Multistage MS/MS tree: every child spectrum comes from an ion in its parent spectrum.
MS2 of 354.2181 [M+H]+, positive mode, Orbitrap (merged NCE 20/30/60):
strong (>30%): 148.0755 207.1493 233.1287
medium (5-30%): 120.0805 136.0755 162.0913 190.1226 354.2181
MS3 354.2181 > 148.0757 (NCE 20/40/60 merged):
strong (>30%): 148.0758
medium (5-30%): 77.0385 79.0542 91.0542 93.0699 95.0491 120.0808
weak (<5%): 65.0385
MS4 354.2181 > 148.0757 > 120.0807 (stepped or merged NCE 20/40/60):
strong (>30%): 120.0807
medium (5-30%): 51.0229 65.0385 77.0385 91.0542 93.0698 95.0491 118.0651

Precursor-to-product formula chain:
C21H28N3O2+ -(C12H18N2O)-> C9H10NO+ -(CO)-> C8H10N+
Q: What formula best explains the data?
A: C21H27N3O2
Q: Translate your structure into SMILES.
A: COc1ccccc1N1CCC(CNC(=O)c2cc3c([nH]2)CCCC3)C1
